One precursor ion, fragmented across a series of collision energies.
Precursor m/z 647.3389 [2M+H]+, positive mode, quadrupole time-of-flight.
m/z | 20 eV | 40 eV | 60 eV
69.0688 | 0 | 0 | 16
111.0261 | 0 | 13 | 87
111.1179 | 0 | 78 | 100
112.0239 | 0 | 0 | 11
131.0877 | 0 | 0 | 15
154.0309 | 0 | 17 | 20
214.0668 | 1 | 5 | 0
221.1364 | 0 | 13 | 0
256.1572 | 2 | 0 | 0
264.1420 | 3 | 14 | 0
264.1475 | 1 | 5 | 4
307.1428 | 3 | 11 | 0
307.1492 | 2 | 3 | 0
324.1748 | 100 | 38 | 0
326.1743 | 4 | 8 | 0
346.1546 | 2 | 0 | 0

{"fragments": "264.1420 C15H22NOS+; 154.0309 C7H8NOS+; 111.1179 C8H15+; 111.0261 C6H7S+; 69.0688 C5H9+", "formula": "C16H25N3O2S", "smiles": "CC1CCC(C)(NC(=O)CC(NC(N)=O)c2cccs2)CC1"}
